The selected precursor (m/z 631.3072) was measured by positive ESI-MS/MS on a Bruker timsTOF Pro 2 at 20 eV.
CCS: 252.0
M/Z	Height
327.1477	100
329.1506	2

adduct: [2M+Na]+
neutral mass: 304.1587
formula: C17H21FN2O2
fragments: 327.1477 C17H21FN2NaO2+
rdbe: 8
